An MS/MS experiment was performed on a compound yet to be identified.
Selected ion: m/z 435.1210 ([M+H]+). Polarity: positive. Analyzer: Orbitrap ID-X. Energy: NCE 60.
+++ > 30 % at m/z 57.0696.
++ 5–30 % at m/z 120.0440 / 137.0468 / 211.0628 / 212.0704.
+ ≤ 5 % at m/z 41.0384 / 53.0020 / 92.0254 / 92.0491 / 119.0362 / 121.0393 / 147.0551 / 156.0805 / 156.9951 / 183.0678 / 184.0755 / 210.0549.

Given [M+H]+, one obtains M = 435.1210 - 1.0073 = 434.1137 Da.
Elemental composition C20H22N2O7S (-2.4 ppm, RDBE 11), picked from 139 formulas within 5 ppm.
Key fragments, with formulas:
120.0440 C7H6NO+, loss of C13H17NO6S
57.0696 C4H9+, loss of C16H14N2O7S; butyl cation
Here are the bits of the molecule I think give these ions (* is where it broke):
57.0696 *C(C)(C)C
The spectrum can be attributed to Sivelestat, C20H22N2O7S, CC(C)(C)C(=O)Oc1ccc(S(=O)(=O)Nc2ccccc2C(=O)NCC(=O)O)cc1.
Which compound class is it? Benzene and substituted derivatives / Benzoic acids and derivatives
